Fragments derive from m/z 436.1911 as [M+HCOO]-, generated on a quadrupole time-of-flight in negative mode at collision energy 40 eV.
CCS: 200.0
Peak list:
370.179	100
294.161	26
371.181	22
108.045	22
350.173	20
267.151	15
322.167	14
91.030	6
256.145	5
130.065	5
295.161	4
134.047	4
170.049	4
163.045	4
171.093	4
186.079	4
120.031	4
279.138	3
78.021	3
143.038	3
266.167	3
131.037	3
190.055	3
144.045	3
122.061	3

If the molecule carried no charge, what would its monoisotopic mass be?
391.1932
What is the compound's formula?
C18H23F2N7O
Connectivity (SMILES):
CC1(C(=O)NCC23CCCC2CN(c2ccc4nnnn4n2)C3)CC(F)(F)C1
